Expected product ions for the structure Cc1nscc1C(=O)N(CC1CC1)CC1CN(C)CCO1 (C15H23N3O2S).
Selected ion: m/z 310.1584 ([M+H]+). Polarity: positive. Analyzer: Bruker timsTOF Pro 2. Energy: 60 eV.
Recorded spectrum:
small (up to 5%): [72.080 [C4H10N+] 82.065 [C5H8N+] 86.097 [C5H12N+] 96.081 [C6H10N+]]
medium (5 to 30%): [70.065 [C4H8N+] 98.006 [C4H4NS+] 112.076 [C6H10NO+] 114.092 [C6H12NO+]]
large (over 30%): [84.974 126.001 [C5H4NOS+]]
CCS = 178.9
